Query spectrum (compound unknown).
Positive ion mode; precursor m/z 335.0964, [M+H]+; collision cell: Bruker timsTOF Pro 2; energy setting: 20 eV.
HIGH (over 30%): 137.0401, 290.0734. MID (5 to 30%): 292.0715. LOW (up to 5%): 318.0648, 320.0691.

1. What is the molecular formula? C17H16ClFN2O2
2. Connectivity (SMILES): Cc1ccc(F)cc1C(=O)NC(C)(C(N)=O)c1cccc(Cl)c1
